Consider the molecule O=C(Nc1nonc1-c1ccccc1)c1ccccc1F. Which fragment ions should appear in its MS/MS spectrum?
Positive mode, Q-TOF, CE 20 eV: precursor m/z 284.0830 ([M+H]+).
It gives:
[123.0247, 1.00] <C7H4FO+>; [254.0859, 0.29]; [120.0453, 0.24]; [165.0469, 0.22]; [284.0837, 0.19] <C15H11FN3O2+>; [77.0397, 0.07]; [133.0531, 0.04]
